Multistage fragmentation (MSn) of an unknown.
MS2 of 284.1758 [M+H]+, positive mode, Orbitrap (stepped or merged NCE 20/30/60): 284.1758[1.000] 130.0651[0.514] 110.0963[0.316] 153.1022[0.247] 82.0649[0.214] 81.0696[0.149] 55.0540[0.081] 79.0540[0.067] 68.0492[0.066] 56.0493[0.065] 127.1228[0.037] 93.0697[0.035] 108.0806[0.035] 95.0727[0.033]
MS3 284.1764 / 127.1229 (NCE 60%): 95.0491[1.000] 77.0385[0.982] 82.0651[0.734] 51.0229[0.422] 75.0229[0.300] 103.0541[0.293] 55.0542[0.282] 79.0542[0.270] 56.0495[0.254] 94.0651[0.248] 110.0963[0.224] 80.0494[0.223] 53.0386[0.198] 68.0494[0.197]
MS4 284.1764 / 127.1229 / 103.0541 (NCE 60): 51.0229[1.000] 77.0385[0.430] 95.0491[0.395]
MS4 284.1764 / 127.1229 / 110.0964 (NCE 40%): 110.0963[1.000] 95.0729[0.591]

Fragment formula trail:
C17H22N3O+, minus C10H7NO gives C7H15N2+, minus H3N gives C7H12N+
Formula	C17H21N3O
Smiles	O=C(Cc1c[nH]c2ccccc12)NC1CN2CCC1CC2
